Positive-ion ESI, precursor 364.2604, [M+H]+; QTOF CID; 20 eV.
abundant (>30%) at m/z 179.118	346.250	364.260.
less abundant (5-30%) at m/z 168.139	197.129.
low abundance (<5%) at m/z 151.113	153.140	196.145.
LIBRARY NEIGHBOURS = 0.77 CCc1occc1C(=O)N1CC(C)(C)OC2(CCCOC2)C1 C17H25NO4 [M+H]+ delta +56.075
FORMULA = C20H33N3O3
FRAGMENTS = 346.250 C20H32N3O2+; 179.118 C10H15N2O+; 168.139 C10H18NO+
RDBE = 6
SMILES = n1cc(C(=O)NCC2CCC3(CCOCC3)C2O)c(C)n1CCC(C)C
NAME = N-({1-hydroxy-8-oxaspiro[4.5]decan-2-yl}methyl)-5-methyl-1-(3-methylbutyl)-1H-pyrazole-4-carboxamide
